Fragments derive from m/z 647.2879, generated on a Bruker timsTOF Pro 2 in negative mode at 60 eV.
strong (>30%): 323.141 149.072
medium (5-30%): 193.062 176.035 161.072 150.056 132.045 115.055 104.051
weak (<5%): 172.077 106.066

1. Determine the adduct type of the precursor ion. [2M-H]-
2. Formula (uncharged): C19H20N2O3
3. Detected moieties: carboxylic acid; urea; benzene ring
4. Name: 3-[({[(2,3-dihydro-1H-inden-1-yl)methyl]carbamoyl}amino)methyl]benzoic acid
5. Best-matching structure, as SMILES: c1(C(=O)O)cccc(CNC(=O)NCC2CCc3ccccc32)c1
